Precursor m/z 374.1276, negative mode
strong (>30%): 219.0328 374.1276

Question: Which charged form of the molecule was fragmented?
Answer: [M-H]-
Question: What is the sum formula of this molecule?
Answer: C19H22ClN3O3
Question: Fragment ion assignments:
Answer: 219.0328 C11H8ClN2O-
Question: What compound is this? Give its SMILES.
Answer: CCC1(CO)CCCN1C(=O)Nc1ccnc(Oc2ccccc2Cl)c1
Question: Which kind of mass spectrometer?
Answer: Bruker timsTOF Pro 2
Question: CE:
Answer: 20 eV
Question: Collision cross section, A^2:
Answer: 263.2
